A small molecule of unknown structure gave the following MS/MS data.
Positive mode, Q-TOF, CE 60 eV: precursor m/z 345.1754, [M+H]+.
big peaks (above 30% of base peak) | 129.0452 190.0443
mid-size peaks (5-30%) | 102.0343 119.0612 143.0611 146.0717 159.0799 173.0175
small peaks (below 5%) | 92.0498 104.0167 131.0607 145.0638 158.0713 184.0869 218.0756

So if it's [M+H]+, the molecule itself is 345.1754 - 1.0073 = 344.1681 Da.
10 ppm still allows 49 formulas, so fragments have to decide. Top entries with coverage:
C13H19F3N8 -1.0 ppm, 68%
C18H24N4OS +3.0 ppm, 100%
C20H22F2N2O -5.5 ppm, 95%
C11H21FN10S +7.5 ppm, 94%
Under C18H24N4OS, m/z 173.0175 reads as C9H5N2S+; under C20H22F2N2O it has no valid formula.
Best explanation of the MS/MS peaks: C18H24N4OS (+3.0 ppm, RDBE 9).
The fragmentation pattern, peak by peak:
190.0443 C9H8N3S+, loss of C9H17NO
173.0175 C9H5N2S+, loss of C9H20N2O
146.0717 C8H8N3+, loss of C10H17NOS
143.0611 C9H7N2+, loss of C9H18N2OS
129.0452 C8H5N2+, loss of C10H20N2OS
Interpreted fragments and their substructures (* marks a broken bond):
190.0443 *SCc1nc(N)c2ccccc2n1
173.0175 *SCc1nc(*)c2ccccc2n1
146.0717 *c1nc(N)c2ccccc2n1
143.0611 *Cc1nc(*)c2ccccc2n1
Best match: CC(SCc1nc(N)c2ccccc2n1)C(=O)NC1CCCCC1 [C18H24N4OS]
